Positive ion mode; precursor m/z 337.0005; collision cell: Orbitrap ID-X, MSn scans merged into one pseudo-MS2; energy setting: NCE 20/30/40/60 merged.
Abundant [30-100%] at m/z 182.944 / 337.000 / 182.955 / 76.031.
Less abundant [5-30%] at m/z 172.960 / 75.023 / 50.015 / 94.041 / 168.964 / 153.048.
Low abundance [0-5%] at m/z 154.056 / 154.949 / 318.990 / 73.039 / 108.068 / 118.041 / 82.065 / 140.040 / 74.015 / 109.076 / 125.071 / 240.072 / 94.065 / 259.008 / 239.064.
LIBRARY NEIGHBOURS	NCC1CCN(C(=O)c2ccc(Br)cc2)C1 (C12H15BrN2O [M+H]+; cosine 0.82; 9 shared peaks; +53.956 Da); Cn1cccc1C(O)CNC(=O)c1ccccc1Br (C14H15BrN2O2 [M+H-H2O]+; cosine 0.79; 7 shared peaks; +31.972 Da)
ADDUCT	[M+H]+
NEUTRAL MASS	335.9932
FORMULA	C14H13BrN2OS
FRAGMENTS	182.944 C7H4BrO+, 76.031 C6H4+, 75.023 C6H3+
SMILES	c1(C(=O)CSc2nc(C)cc(C)n2)ccc(Br)cc1
